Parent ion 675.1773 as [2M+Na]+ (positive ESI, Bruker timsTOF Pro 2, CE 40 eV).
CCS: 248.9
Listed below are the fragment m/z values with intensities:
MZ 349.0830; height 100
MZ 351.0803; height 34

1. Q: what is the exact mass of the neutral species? 326.0934
2. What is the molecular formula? C17H15ClN4O
